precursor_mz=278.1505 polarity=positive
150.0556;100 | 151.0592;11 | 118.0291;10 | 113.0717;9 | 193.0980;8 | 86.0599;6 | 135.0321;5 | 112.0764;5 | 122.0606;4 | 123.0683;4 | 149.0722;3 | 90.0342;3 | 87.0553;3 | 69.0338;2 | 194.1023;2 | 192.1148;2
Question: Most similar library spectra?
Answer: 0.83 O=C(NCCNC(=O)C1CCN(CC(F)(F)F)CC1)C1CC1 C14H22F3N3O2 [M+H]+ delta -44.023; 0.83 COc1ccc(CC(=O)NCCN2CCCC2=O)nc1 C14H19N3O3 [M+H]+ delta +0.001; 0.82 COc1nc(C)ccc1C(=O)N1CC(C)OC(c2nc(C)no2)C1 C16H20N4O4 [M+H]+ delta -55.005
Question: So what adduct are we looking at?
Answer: [M+H]+
Question: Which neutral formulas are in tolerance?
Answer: C11H20FN3O4 (-2.0 ppm), C14H19N3O3 (+2.1 ppm), C12H21F2N3S (+2.9 ppm), C9H20ClN7O (+5.2 ppm), C9H19F4N3O2 (+6.8 ppm); 11 CHNOPSFCl formulas within 10 ppm
Question: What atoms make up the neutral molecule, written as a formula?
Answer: C14H19N3O3
Question: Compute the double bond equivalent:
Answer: 7
Question: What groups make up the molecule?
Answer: amide; lactam; methoxy; pyridine
Question: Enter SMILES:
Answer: C1CNC(=O)CC(C)N1C(=O)Cc1ccnc(OC)c1
Question: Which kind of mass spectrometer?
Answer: Bruker timsTOF Pro 2
Question: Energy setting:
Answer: 40 eV
Question: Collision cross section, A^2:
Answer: 159.6
